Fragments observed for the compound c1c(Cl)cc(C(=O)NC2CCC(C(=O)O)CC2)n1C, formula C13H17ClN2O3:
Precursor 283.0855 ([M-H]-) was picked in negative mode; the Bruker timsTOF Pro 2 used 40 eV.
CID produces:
[114.0112, 100] C5H5ClN-; [124.0767, 22] C7H10NO-; [125.0615, 7] C7H9O2-; [168.0665, 36] C8H10NO3-; [283.0859, 9] C13H16ClN2O3-
Ion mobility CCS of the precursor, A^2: 175.6
